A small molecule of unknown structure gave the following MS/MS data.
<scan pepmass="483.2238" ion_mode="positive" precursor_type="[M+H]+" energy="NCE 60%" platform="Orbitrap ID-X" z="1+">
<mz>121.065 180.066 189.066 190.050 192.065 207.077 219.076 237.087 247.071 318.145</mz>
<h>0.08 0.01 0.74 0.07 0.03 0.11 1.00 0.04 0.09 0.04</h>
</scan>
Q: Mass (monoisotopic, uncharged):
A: 482.2165
Q: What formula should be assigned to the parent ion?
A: C25H31N4O6+
Q: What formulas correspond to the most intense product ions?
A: 247.071 C12H11N2O4+; 219.076 C11H11N2O3+; 207.077 C10H11N2O3+; 189.066 C10H9N2O2+; 121.065 C8H9O+
Q: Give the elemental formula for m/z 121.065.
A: C8H9O+
Q: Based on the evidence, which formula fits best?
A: C25H30N4O6
Q: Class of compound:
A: Carboxylic acids and derivatives / Amino acids, peptides, and analogues
Q: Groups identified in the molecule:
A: amide, phenol, methoxy, benzene ring, pyrimidine
Q: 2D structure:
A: COc1cc2ncn(CC(=O)NC(C(=O)NCCc3ccc(O)cc3)C(C)C)c(=O)c2cc1OC
